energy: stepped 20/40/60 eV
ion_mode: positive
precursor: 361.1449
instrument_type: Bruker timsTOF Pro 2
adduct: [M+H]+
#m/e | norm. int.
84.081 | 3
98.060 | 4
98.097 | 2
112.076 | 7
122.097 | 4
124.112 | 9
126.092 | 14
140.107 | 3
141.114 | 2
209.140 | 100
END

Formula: C16H20N6O2S
Smiles: CC(c1nc(-c2cccs2)no1)N1CCCC(O)(Cn2ccnn2)C1
